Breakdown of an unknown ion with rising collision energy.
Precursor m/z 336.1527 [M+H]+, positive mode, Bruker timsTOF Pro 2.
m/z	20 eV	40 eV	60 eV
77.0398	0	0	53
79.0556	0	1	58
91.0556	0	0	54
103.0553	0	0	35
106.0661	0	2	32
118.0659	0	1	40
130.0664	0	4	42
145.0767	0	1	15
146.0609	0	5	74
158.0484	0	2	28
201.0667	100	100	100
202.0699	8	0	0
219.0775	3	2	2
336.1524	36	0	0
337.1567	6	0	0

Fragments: 201.0667 C11H9N2O2+, 130.0664 C6H9FNO+
Formula: C17H19F2N3O2
Smiles: Cc1ccc(-n2[nH]c(C(=O)N3CCCCC3C(F)F)cc2=O)cc1
Name: 5-[2-(difluoromethyl)piperidine-1-carbonyl]-2-(4-methylphenyl)-2,3-dihydro-1H-pyrazol-3-one
